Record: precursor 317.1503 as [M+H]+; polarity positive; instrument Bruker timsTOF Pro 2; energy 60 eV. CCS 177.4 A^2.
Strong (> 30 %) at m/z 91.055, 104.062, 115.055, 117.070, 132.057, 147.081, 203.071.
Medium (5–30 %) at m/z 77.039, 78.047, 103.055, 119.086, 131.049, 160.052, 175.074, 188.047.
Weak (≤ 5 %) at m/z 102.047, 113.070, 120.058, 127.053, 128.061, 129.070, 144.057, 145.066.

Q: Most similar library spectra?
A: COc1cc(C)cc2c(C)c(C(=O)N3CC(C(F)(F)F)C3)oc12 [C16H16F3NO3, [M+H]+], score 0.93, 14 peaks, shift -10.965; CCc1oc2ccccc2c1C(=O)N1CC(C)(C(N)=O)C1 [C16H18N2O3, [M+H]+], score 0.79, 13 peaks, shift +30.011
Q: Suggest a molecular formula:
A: C17H20N2O4
Q: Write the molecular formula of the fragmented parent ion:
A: C17H21N2O4+
Q: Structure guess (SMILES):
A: COc1cc(C)cc2c(C)c(C(=O)N3CC(=O)NC(C)C3)oc12
